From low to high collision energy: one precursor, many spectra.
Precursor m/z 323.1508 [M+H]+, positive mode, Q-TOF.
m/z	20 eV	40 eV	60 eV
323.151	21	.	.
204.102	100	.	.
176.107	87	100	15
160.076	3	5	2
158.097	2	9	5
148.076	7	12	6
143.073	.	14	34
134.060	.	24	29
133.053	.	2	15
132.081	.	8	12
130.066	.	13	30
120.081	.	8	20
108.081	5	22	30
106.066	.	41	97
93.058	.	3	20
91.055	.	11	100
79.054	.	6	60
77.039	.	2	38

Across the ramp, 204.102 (C12H14NO2+) is the base peak at the low end and 91.055 (C7H7+) at the high end.
1. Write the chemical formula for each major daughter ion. 204.102 C12H14NO2+; 176.107 C11H14NO+; 148.076 C9H10NO+; 143.073 C10H9N+; 134.060 C8H8NO+; 132.081 C9H10N+; 130.066 C9H8N+; 120.081 C8H10N+
2. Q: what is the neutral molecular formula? C18H18N4O2
3. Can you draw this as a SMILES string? N#Cc1ccc(NCc2cccc(NC(=O)C3CCCO3)c2)nc1
